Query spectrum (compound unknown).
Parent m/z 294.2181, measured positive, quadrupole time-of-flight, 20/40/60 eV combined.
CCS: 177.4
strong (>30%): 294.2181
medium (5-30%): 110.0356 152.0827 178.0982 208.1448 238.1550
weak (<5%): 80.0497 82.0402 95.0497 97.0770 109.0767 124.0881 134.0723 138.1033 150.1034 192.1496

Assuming [M+H]+, what neutral mass results? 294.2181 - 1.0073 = 293.2108 Da.
Exam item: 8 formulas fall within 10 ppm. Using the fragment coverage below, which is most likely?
C16H27N3O2 +1.7 ppm, 100%
C14H32NO3P -3.9 ppm, 90%
C15H32ClNO2 -4.5 ppm, 77%
Fragment-based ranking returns C16H27N3O2; error = +1.7 ppm, RDBE = 5.
Candidate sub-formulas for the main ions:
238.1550 C12H20N3O2+, loss of butene (C4H8)
208.1448 C11H18N3O+, loss of C5H10O
178.0982 C9H12N3O+, loss of C7H16O
152.0827 C7H10N3O+, loss of C9H18O
95.0497 C6H7O+, loss of C10H21N3O
Bond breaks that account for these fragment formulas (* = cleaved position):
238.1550 *C(O)C(=O)Nc1cnn(CC(C)C)c1C(C)C
208.1448 *C(=O)Nc1cnn(CC(C)C)c1C(C)C
152.0827 *C(=O)Nc1cnn(*)c1C(C)C
95.0497 *C(=O)C(*)C1CCC1
Final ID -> CC(C)Cn1ncc(NC(=O)C(O)C2CCC2)c1C(C)C | C16H27N3O2
Because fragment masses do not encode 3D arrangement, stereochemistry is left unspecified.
